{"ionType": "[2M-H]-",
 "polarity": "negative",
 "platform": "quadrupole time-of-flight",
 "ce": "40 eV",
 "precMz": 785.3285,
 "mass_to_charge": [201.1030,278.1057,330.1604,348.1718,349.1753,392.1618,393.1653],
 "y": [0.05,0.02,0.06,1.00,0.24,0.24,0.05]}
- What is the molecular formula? C22H23N3O4
- Structure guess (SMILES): CC(C)Cn1nc(C(=O)Nc2cccc(C(C)C(=O)O)c2)c2ccccc2c1=O
